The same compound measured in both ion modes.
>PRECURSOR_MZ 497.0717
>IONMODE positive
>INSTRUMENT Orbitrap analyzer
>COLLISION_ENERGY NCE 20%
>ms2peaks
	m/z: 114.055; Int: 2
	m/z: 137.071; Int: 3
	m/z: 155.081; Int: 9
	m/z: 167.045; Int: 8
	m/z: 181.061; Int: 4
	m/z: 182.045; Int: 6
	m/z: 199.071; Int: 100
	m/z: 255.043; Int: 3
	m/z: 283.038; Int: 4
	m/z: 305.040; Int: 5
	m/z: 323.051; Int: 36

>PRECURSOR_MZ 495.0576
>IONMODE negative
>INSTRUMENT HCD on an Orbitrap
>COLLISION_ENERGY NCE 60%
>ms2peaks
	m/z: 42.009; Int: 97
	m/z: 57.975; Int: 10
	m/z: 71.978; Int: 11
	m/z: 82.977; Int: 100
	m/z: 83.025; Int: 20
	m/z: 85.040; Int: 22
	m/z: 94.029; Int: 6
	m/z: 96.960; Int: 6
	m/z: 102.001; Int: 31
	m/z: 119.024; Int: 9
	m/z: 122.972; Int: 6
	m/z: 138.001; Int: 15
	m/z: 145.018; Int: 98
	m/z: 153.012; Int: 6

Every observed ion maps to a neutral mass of 496.0644 from 497.0717 as [M+H]+; 496.0649 from 495.0576 as [M-H]-.
Q: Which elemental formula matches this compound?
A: C15H18F2N6O7S2
Q: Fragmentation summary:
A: from the [M+H]+ precursor, 323.051 C11H13F2N2O5S+, 305.040 C11H11F2N2O4S+, 199.071 C6H13F2N2OS+, 182.045 C8H8NO4+, 167.045 C7H7N2O3+
Q: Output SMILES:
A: COC1(NC(=O)CSC(F)F)C(=O)N2C(C(=O)O)=C(CSc3nnnn3CCO)COC21
Q: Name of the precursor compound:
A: Flomoxef
